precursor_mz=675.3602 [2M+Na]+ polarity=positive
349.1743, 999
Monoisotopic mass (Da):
326.1855
Molecular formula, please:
C17H22N6O
Which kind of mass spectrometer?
Bruker timsTOF Pro 2
Collision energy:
40 eV
CCS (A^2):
253.2
